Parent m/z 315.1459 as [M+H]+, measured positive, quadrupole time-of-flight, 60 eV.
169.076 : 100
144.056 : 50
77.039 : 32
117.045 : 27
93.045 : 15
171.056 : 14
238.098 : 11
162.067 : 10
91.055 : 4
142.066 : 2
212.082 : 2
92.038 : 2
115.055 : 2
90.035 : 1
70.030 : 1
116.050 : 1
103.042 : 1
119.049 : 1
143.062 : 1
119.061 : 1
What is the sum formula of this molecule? C16H18N4O3
Key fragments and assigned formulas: 144.056 C8H6N3+, 93.045 C5H5N2+, 77.039 C6H5+
Do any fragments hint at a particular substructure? 77.039 = phenyl
Identify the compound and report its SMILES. COC1CC(C(N)=O)N(c2nccc(Oc3ccccc3)n2)C1
Identify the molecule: (2S,4S)-4-methoxy-1-(4-phenoxypyrimidin-2-yl)pyrrolidine-2-carboxamide
